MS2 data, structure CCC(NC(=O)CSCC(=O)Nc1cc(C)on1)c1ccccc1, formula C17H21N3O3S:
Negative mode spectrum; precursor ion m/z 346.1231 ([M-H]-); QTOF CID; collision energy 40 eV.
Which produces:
72.9758 (19) [C2HOS-]
77.0404 (5) [C6H5-]
86.9915 (3) [C3H3OS-]
96.0335 (20) [C4H4N2O-]
97.0413 (100) [C4H5N2O-]
160.0755 (4) [C10H10NO-]
160.0795 (2)
169.0086 (2) [C6H5N2O2S-]
206.0640 (2) [C11H12NOS-]
208.0806 (9) [C11H14NOS-]
